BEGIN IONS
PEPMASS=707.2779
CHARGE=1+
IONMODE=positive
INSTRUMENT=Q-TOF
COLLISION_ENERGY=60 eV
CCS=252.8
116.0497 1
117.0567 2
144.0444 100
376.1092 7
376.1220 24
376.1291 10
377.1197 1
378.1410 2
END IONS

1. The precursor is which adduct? [2M+H]+
2. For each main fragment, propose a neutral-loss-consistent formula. 144.0444 C9H6NO+
3. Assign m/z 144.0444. C9H6NO+
4. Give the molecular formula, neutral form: C17H18F3N3O2
5. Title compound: N-[1-acetyl-6-(trifluoromethyl)piperidin-3-yl]-1H-indole-5-carboxamide
6. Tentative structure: CC(=O)N1CC(NC(=O)c2ccc3[nH]ccc3c2)CCC1C(F)(F)F
